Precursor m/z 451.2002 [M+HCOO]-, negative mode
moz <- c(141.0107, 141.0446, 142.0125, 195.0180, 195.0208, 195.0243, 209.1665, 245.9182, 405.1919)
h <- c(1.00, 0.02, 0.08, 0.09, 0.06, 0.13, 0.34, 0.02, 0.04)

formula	C22H31ClN2O3
fragments	405.1919 C22H30ClN2O3-, 209.1665 C12H21N2O-, 141.0107 C7H6ClO-
neutral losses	CH2O2 (formic acid from the adduct) to 405.1919
rdbe	8
smiles	C1CC(NC(=O)C2CCCCC2)CCN1C(=O)C(C)Oc1ccc(Cl)cc1C
instrument	Bruker timsTOF Pro 2
collision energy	40 eV
ccs	216.1
